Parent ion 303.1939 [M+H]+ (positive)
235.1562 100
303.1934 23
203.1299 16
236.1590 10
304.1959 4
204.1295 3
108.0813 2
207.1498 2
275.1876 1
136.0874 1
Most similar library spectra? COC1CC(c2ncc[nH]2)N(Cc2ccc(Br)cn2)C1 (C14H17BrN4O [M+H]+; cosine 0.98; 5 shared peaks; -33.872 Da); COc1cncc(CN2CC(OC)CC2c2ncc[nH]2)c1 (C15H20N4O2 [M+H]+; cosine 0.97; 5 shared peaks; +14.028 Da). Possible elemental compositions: C17H25F3O (+2.9 ppm), C15H22N6O (+3.7 ppm), C19H26O3 (-5.2 ppm); 16 CHNOPSFCl formulas within 10 ppm. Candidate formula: C15H22N6O. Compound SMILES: COC1CC(c2ncc[nH]2)N(Cc2cn(CC3CC3)nn2)C1. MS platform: Bruker timsTOF Pro 2. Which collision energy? 20 eV. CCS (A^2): 174.7.
